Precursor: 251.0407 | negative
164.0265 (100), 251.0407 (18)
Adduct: [M-H]-
Neutral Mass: 252.0481
Candidate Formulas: C10H9FN4OS (-0.5 ppm), C8H12O9 (-0.6 ppm), C8H11F2N2O3P (+1.8 ppm); 14 CHNOPSFCl formulas within 5 ppm
Formula: C10H9FN4OS
Smiles: CCc1nnc(NC(=O)c2ccc(F)nc2)s1
Name: N-(5-Ethyl-1,3,4-thiadiazol-2-yl)-6-fluoropyridine-3-carboxamide
Instrument: Orbitrap ID-X
Collision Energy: 30% (normalized)
